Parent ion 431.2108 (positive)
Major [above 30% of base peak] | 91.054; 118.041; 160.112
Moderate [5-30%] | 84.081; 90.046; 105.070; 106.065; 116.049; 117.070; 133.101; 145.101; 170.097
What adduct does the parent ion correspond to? [M+H]+
State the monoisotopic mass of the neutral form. 430.2039
Formula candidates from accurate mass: C20H32F2N4S2 (-0.3 ppm), C14H34N6O5S2 (+0.7 ppm), C22H30N4O3S (-0.8 ppm), C14H29ClF2N8O3 (+3.7 ppm), C20H35N2O4PS (-4.6 ppm); 67 CHNOPSFCl formulas within 5 ppm
Based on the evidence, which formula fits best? C22H30N4O3S
Key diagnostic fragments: 91.054 = benzyl/tropylium; 84.081 = tetrahydropyridinium (piperidine type)
What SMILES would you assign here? Cc1nn(Cc2ccc(C(=O)NCC3CC3)cc2)c(C)c1S(=O)(=O)N1CCCCC1
Library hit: N-(CYCLOPROPYLMETHYL)-4-{[3,5-DIMETHYL-4-(PIPERIDINE-1-SULFONYL)-1H-PYRAZOL-1-YL]METHYL}BENZAMIDE
MS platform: Orbitrap ID-X
Which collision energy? NCE 60
